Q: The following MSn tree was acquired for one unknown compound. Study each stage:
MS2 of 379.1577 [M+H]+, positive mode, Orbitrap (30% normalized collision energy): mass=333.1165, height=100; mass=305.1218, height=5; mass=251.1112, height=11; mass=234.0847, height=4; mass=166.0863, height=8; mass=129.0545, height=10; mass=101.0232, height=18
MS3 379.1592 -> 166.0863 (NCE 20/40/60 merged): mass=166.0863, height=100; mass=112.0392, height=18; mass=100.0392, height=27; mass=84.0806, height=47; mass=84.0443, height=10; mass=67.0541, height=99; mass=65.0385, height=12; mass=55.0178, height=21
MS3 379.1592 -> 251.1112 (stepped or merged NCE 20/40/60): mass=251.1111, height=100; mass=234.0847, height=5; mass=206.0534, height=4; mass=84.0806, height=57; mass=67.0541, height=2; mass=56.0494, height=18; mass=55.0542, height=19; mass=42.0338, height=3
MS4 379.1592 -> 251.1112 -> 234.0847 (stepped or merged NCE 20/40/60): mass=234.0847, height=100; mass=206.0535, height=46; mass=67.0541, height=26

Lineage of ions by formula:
C15H22F3N4O4+ -(C6H10F3N3O2)-> C9H12NO2+
C15H22F3N4O4+ -(C6H8O3)-> C9H14F3N4O+ -(H3N)-> C9H11F3N3O+
- MolecularFormula: C15H21F3N4O4
- Tentative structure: FC(F)(F)c1nn(C2CCN(C(=O)CCC(=O)OCC)CC2)c(=O)n1C
